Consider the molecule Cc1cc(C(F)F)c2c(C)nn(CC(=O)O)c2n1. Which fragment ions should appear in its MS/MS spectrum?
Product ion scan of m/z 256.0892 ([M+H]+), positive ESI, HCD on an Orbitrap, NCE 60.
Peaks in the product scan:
mass/charge	height	annotation
109.045	360
116.049	154
122.040	116
130.065	124
131.060	300	C8H7N2+
131.073	315
132.068	109
136.056	426
143.060	121	C9H7N2+
156.062	415
162.071	191
163.066	308	C9H8FN2+
170.071	259	C10H8N3+
174.073	152
175.054	148	C9H6FN3+
182.065	725
183.073	162
190.077	192	C10H9FN3+
195.060	97	C9H7F2N3+
210.084	1000	C10H10F2N3+
